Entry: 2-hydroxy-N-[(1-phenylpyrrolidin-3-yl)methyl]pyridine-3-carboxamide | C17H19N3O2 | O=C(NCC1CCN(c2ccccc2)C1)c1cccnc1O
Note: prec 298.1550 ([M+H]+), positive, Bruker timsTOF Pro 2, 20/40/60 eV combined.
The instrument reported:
MAJOR [above 30% of base peak] at m/z 298.156 [C17H20N3O2+], 122.024 [C6H4NO2+].
MODERATE [5-30%] at m/z 177.139 [C11H17N2+], 160.113 [C11H14N+], 158.097 [C11H12N+], 132.081 [C9H10N+], 124.039 [C6H6NO2+], 106.066 [C7H8N+], 94.029 [C5H4NO+], 77.039 [C6H5+].
MINOR [below 5%] at m/z 280.145 [C17H18N3O+], 146.097 [C10H12N+], 145.089 [C10H11N+], 118.066 [C8H8N+], 108.045 [C6H6NO+], 104.050 [C7H6N+].
